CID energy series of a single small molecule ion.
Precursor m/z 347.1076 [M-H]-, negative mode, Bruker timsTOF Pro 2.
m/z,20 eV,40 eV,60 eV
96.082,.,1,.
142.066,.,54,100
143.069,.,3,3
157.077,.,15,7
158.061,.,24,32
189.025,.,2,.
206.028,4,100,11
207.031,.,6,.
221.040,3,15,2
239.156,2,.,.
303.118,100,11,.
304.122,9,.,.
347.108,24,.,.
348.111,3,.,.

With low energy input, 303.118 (C16H19N2O2S-) is the prominent product ion; with high energy input, 142.066 (C10H8N-) is.
Which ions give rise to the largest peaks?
303.118 C16H19N2O2S-; 221.040 C10H9N2O2S-; 206.028 C10H8NO2S-; 142.066 C10H8N-
Based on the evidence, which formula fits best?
C17H20N2O4S
Suggested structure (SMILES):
CCC1C(C(=O)O)CCN1S(=O)(=O)c1cccc2ccc(C)nc12
Identify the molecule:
2-ethyl-1-[(2-methylquinolin-8-yl)sulfonyl]pyrrolidine-3-carboxylic acid
